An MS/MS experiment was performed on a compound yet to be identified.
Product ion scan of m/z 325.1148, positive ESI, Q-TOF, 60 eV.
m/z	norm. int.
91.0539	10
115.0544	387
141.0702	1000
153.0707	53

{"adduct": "[M+H]+", "formula": "C16H15F3N2O2", "groups": "amide, benzene ring, trifluoromethyl", "smiles": "O=C(CNC(=O)Cc1ccc2ccccc2c1)NCC(F)(F)F"}
